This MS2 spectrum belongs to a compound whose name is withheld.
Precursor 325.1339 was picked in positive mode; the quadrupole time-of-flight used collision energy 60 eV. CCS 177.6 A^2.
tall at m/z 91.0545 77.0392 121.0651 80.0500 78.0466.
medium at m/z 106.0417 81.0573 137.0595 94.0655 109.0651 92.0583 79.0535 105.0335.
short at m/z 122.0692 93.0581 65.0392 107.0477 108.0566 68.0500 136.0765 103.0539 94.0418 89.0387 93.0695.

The [M+H]+ assignment implies a neutral mass of 325.1339 - 1.0073 = 324.1266 Da.
Mass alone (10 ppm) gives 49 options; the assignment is C14H20N4O3S, error +3.1 ppm, RDBE 7.
Which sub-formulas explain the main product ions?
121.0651 C8H9O+, loss of C6H12N4O2S
109.0651 C7H9O+, loss of C7H12N4O2S
91.0545 C7H7+, loss of C7H14N4O3S
78.0466 C6H6+, loss of C8H15N4O3S
77.0392 C6H5+, loss of C8H16N4O3S; phenyl
This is 4-methoxy-2-methyl-N-{[1-(propan-2-yl)-1H-1,2,3-triazol-4-yl]methyl}benzene-1-sulfonamide (C14H20N4O3S): COc1ccc(S(=O)(=O)NCc2cn(C(C)C)nn2)c(C)c1
